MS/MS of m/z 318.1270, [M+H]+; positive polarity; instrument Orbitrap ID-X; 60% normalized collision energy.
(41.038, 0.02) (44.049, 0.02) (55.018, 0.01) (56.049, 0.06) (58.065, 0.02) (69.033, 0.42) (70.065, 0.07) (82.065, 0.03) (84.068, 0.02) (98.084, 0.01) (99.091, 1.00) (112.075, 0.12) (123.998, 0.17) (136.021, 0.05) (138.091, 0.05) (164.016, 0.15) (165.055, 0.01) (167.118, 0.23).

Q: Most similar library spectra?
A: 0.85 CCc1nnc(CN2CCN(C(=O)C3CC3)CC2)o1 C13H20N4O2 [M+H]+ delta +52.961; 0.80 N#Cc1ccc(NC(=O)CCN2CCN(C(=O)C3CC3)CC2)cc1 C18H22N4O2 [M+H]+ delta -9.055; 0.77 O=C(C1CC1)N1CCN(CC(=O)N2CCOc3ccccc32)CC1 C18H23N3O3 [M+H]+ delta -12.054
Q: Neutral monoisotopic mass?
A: 317.1198
Q: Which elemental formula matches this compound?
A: C16H19N3O2S
Q: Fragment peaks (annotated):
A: 167.118 C9H15N2O+, 99.091 C5H11N2+, 69.033 C4H5O+
Q: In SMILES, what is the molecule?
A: O=C(C1CC1)N1CCN(Cc2nc(-c3ccco3)cs2)CC1
